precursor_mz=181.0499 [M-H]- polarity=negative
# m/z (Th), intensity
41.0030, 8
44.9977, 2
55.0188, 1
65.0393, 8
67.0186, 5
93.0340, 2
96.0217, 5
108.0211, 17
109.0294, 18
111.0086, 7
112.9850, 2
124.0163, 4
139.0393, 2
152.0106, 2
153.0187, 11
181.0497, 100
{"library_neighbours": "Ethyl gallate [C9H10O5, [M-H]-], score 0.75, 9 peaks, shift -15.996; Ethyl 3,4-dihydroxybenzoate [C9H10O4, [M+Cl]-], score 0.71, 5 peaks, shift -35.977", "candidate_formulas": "C4H11ClN4O2 (+0.7 ppm), C7H12F2OS (-2.8 ppm), C10H11FS (+3.4 ppm), C9H10O4 (-4.0 ppm)", "formula": "C9H10O4", "fragments": "153.0187 C7H5O4-, 109.0294 C6H5O2-, 108.0211 C6H4O2-, 65.0393 C5H5-, 41.0030 C2HO-", "smiles": "CCOC(=O)c1cc(O)cc(O)c1", "name": "Ethyl 3,5-dihydroxybenzoate", "instrument": "Orbitrap ID-X, MSn scans merged into one pseudo-MS2", "collision_energy": "merged NCE 20/40/45/60"}
